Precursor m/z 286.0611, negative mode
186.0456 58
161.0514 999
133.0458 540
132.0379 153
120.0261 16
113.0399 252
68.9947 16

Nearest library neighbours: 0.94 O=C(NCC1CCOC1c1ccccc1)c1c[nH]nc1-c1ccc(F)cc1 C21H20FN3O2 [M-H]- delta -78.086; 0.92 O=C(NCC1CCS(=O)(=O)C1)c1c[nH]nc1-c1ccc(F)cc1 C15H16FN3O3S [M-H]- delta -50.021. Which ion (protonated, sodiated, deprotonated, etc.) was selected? [M-H]-. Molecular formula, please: C12H9F4N3O. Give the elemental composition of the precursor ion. C12H8F4N3O-. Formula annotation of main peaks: 186.0456 C10H5FN3-, 161.0514 C9H6FN2-. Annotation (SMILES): O=C(NCC(F)(F)F)c1c[nH]nc1-c1ccc(F)cc1. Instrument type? Bruker timsTOF Pro 2. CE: 60 eV. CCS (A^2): 157.3.
